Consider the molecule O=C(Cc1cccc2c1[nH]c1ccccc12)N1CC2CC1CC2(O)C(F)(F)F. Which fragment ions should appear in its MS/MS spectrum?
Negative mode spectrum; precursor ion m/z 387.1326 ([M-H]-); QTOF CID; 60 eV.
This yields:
68.996,24 / 178.066,89 / 179.074,95 / 180.082,1000 / 206.062,151
Collision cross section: 180.8
